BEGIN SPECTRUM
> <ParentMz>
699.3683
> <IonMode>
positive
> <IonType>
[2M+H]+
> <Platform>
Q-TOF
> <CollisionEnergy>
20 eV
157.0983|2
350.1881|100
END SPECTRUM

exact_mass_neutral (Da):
349.1802
So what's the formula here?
C18H24FN3O3
List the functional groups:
imide; urea; benzene ring; aryl fluoride
Which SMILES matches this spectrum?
CC(C)(CNC(=O)NCCCN1C(=O)CCC1=O)c1ccccc1F
